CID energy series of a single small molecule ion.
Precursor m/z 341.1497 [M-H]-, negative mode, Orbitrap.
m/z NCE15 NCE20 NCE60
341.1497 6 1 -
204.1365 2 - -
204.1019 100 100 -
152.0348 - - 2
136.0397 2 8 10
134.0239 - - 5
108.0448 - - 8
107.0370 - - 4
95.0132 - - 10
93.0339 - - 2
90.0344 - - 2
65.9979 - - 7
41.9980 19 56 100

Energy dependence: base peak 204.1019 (C12H14NO2-) at low CE -> 41.9980 (CNO-) at high CE.
{"formula": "C19H22N2O4", "smiles": "CC(O)(CCc1ccccc1)CNC(=O)Nc1ccc2c(c1)OCO2"}
